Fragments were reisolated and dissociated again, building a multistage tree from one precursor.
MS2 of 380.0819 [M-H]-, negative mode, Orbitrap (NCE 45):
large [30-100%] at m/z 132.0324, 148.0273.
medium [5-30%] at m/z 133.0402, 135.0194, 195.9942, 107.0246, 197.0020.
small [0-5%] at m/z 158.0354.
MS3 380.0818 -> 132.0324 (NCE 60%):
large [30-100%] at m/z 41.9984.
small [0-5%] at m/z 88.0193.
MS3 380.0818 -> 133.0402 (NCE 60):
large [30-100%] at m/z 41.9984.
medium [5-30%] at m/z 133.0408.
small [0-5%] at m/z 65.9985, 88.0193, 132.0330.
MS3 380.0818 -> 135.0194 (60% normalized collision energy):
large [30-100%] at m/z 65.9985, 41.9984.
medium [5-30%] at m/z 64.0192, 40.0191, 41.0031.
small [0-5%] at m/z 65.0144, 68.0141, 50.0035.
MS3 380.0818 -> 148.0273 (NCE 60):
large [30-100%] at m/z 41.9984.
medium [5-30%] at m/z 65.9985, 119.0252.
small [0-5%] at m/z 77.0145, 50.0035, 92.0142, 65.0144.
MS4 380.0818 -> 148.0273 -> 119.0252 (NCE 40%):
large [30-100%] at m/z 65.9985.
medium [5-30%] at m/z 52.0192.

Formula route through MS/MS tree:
C18H14N5O3S- -(C11H9N3O2S)-> C7H5N2O-
Which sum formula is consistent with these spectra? C18H15N5O3S. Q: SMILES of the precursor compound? O=c1[nH]c2ccc(S(=O)(=O)N3Cc4cnn(-c5ccccc5)c4C3)cc2[nH]1.
